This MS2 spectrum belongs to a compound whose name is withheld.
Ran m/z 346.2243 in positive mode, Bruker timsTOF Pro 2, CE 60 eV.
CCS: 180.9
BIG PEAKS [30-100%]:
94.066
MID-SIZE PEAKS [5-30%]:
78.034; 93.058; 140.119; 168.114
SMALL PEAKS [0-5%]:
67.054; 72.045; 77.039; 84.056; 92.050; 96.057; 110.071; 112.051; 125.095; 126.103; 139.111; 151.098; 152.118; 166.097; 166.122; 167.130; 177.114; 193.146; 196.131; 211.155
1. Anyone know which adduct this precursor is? [M+H]+
2. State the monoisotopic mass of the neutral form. 345.2165
3. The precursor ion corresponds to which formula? C18H28N5O2+
4. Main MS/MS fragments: 211.155 C10H19N4O+; 168.114 C8H14N3O+; 140.119 C7H14N3+; 112.051 C4H6N3O+; 94.066 C6H8N+; 93.058 C6H7N+; 84.056 C3H6N3+; 78.034 C5H4N+
5. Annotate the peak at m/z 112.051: C4H6N3O+
6. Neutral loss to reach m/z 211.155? C8H9NO
7. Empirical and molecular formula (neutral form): C18H27N5O2
8. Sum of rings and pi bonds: 8
9. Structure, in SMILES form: CC(CC(=O)N1CCOC(c2nc(C(C)(C)C)n[nH]2)C1)n1cccc1
10. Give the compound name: 1-[2-(3-tert-butyl-1H-1,2,4-triazol-5-yl)morpholin-4-yl]-3-(1H-pyrrol-1-yl)butan-1-one
